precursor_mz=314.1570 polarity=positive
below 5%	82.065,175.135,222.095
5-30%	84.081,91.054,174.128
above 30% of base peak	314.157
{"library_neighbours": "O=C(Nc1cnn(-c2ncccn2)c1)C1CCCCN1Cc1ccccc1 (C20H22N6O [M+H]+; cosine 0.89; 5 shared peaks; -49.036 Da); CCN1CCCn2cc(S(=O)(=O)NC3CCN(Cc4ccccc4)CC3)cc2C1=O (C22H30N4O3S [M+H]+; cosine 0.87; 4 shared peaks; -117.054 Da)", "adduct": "[M+H]+", "candidate_formulas": "C9H21F2N7OS (+0.3 ppm), C11H19N7O4 (-0.4 ppm), C19H23NOS (-1.0 ppm), C12H20FN7S (+3.9 ppm); 12 CHNOPSFCl formulas within 5 ppm", "formula": "C19H23NOS", "fragments": "174.128 C12H16N+, 91.054 C7H7+, 84.081 C5H10N+", "diagnostic_ions": "91.054 = benzyl/tropylium, 84.081 = tetrahydropyridinium (piperidine type)", "groups": "tertiary amine; thioether; benzene ring; piperidine", "smiles": "CSc1ccc(OC2CCN(Cc3ccccc3)CC2)cc1", "instrument": "Orbitrap ID-X", "collision_energy": "NCE 20"}
